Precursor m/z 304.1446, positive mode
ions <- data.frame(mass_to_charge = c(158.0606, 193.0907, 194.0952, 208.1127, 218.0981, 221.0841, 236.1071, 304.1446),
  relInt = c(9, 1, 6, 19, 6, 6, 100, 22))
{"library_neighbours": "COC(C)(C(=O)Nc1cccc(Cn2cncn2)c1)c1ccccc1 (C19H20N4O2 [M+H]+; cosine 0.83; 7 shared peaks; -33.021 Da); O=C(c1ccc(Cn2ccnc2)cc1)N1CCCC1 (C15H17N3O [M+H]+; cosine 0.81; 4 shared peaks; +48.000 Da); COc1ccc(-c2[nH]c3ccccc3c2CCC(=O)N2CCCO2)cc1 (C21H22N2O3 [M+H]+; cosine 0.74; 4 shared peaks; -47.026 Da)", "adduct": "[M+H-CH3OH]+", "formula": "C20H21N3O2", "smiles": "COC(C)(C(=O)Nc1cccc(Cn2cccn2)c1)c1ccccc1", "instrument": "Bruker timsTOF Pro 2", "collision_energy": "20 eV", "ccs": "172.3"}
